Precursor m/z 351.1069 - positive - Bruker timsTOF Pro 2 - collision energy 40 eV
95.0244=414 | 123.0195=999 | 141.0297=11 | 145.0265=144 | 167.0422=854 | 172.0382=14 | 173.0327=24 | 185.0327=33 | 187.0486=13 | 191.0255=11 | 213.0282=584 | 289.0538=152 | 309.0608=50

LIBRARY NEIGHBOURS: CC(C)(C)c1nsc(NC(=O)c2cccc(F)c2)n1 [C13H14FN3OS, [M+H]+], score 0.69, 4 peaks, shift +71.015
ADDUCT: [M+H]+
FORMULA: C16H13F3N4O2
RDBE: 11
GROUPS: benzene ring, trifluoromethyl
SMILES: CCCn1nc(-c2nc(-c3cccc(C(F)(F)F)c3)no2)ccc1=O
